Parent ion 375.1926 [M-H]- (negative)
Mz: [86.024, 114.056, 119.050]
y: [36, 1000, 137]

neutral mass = 376.1998
candidate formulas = C20H28N2O5 (+0.1 ppm), C11H30FN6O5P (-0.2 ppm), C15H28F4N2O4 (+3.6 ppm), C13H26ClFN10 (-4.2 ppm), C11H27F3N8OS (+4.8 ppm); 34 CHNOPSFCl formulas within 5 ppm
formula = C20H28N2O5
rdbe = 8
class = Organic acids and derivatives > Carboxylic acids and derivatives > Amino acids, peptides, and analogues
smiles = CC(C)C(C(=O)N1CCCC1C(=O)O)N(C)C(=O)C(O)Cc1ccccc1
instrument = Orbitrap ID-X
collision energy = 60% (normalized)
